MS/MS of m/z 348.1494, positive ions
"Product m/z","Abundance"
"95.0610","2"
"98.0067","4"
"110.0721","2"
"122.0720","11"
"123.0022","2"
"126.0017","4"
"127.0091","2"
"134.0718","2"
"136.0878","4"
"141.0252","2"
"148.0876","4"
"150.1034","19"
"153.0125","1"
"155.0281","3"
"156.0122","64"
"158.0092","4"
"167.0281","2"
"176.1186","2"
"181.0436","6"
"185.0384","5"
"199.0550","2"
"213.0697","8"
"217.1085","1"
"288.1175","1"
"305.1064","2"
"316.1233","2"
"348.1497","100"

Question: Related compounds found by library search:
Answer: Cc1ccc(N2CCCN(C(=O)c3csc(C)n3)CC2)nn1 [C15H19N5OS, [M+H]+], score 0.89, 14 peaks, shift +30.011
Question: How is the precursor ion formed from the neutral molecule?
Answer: [M+H]+
Question: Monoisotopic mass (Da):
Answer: 347.1416
Question: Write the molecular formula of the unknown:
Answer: C16H21N5O2S
Question: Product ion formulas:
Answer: 213.0697 C9H13N2O2S+, 181.0436 C8H9N2OS+, 156.0122 C6H6NO2S+, 150.1034 C8H12N3+, 122.0720 C6H8N3+
Question: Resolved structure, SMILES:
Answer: COCc1nc(C(=O)N2CCCN(c3ccc(C)nn3)CC2)cs1
Question: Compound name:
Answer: 1-[2-(methoxymethyl)-1,3-thiazole-4-carbonyl]-4-(6-methylpyridazin-3-yl)-1,4-diazepane
Question: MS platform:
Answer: Bruker timsTOF Pro 2
Question: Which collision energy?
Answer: 20/40/60 eV combined
Question: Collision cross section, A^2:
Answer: 173.7
